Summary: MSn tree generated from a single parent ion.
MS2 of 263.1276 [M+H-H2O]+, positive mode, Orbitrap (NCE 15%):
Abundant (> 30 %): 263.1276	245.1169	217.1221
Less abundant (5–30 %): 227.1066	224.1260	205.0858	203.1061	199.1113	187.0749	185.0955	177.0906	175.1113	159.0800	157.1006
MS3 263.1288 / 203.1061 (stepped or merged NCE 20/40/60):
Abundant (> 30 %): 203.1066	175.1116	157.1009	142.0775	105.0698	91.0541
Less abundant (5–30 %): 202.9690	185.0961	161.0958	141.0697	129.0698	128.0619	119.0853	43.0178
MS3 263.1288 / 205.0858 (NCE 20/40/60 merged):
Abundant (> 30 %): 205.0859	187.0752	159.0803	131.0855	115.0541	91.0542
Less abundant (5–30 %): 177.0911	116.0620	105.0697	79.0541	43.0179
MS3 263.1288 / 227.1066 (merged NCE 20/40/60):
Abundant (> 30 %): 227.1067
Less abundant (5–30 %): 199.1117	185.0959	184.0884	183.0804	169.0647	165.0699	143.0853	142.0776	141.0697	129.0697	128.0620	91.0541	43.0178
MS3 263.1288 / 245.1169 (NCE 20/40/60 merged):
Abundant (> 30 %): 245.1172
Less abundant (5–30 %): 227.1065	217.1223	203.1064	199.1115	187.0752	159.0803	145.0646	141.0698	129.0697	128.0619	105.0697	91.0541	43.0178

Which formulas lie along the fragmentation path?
C15H19O4+, minus C2H4O2 gives C13H15O2+
C15H19O4+, minus C3H6O gives C12H13O3+
C15H19O4+, minus H4O2 gives C15H15O2+
C15H19O4+, minus H2O gives C15H17O3+
From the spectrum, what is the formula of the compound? C15H20O5. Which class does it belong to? Prenol lipids. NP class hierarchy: Terpenoids / Sesquiterpenoids / Arteminisin. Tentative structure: C=C1C(=O)OC2OC3(C)CCC4C(C)CCC1C24OO3. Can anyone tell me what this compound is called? Artemisitene. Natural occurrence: Artemisia carvifolia, Artemisia apiacea, Artemisia annua.
